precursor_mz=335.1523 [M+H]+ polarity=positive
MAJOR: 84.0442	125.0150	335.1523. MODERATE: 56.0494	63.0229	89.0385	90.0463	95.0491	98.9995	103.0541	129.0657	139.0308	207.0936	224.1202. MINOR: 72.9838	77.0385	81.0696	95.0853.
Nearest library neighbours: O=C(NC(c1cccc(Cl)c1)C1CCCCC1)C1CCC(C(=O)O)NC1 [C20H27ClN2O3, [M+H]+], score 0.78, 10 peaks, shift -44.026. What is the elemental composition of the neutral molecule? C18H23ClN2O2. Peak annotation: 224.1202 C13H19ClN+, 207.0936 C13H16Cl+, 139.0308 C8H8Cl+, 129.0657 C5H9N2O2+, 125.0150 C7H6Cl+, 103.0541 C8H7+, 89.0385 C7H5+, 84.0442 C4H6NO+. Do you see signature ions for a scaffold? 125.0150 = chlorobenzyl; 77.0385 = phenyl. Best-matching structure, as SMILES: O=C1CCC(C(=O)NCC2(c3ccc(Cl)cc3)CCCCC2)N1. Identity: N-{[1-(4-chlorophenyl)cyclohexyl]methyl}-5-oxopyrrolidine-2-carboxamide. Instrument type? Orbitrap ID-X, MSn scans merged into one pseudo-MS2. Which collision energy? merged NCE 20/30/40/60.
